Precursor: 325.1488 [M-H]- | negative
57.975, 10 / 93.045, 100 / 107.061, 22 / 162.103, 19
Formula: C18H22N4S
Fragments: 107.061 C6H7N2-, 93.045 C5H5N2-, 57.975 CNS-
Smiles: Cc1ccc(NC(=S)N2CCN(c3ccccn3)CC2)c(C)c1
Instrument: Orbitrap ID-X
Collision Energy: NCE 60%
